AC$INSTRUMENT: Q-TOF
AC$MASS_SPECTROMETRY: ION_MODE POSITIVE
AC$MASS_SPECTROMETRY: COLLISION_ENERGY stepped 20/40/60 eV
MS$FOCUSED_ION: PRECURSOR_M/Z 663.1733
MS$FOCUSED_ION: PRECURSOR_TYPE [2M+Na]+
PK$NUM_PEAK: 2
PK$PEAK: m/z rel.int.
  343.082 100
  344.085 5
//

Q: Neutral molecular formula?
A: C16H17ClN2O3
Q: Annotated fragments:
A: 343.082 C16H17ClN2NaO3+
